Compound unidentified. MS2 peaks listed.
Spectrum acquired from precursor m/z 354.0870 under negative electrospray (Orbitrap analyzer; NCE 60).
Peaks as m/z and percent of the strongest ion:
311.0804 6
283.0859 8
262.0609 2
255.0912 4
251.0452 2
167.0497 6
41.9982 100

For [M-H]- the neutral molecule weighs 354.0870 + 1.0073 = 355.0943.
Candidates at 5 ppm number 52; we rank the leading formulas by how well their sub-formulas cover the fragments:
C11H19F2N5O2S2 -1.5 ppm, 100%
C13H17N5O5S -2.1 ppm, 100%
C11H11F2N9O3 -2.9 ppm, 100%
C21H13N3O3 -4.0 ppm, 100%
C11H19FN3O7P -0.5 ppm, 98%
Parsimony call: C21H13N3O3 (-4.0 ppm, RDBE 17) beats C13H17N5O5S, which covers the fragments equally but needs more heteroatom kinds.
Explaining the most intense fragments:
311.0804 C20H11N2O2-, loss of isocyanic acid (CHNO)
283.0859 C19H11N2O-, loss of C2HNO2
41.9982 CNO-, loss of C20H12N2O2; cyanate
Output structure O=C1Nc2ccccc2-c2nc3ccccc3c(=O)n2-c2c(O)cccc21, formula C21H13N3O3.
